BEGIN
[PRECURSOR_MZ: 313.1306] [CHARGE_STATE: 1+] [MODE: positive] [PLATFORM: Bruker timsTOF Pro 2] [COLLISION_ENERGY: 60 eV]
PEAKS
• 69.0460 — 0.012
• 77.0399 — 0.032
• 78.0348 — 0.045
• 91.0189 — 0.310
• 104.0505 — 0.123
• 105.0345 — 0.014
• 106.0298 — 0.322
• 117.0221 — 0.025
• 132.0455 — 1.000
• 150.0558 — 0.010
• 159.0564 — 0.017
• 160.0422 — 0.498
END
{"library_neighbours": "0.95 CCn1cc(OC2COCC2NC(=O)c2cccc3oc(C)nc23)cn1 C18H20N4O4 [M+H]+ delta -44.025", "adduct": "[M+H]+", "formula": "C16H16N4O3", "fragments": "132.0455 C8H6NO+; 106.0298 C6H4NO+; 104.0505 C7H6N+; 78.0348 C5H4N+; 77.0399 C6H5+", "rdbe": "11", "smiles": "Cc1nc2c(C(=O)NC3CC(O)C3n3cccn3)cccc2o1"}
